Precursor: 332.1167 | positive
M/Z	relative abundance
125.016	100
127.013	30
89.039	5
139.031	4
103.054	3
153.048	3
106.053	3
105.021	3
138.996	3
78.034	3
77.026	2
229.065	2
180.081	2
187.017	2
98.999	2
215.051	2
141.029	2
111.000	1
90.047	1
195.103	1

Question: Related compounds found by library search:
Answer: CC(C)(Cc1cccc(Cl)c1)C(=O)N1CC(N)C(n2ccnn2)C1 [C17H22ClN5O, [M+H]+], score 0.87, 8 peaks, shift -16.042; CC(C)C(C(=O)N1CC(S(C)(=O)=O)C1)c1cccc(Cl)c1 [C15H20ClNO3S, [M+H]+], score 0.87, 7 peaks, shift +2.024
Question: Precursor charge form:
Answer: [M+H]+
Question: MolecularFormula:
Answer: C17H18ClN3O2
Question: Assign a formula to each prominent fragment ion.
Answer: 139.031 C8H8Cl+; 125.016 C7H6Cl+; 103.054 C8H7+
Question: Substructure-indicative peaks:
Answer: 125.016 = chlorobenzyl
Question: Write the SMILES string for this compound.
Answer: c1cc(Cl)cc(C(C)(C)CNC(=O)c2ccc(C(N)=O)nc2)c1
Question: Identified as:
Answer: N5-[2-(3-chlorophenyl)-2-methylpropyl]pyridine-2,5-dicarboxamide
Question: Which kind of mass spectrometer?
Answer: Bruker timsTOF Pro 2
Question: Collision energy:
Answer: 60 eV
Question: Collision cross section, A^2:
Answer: 180.9
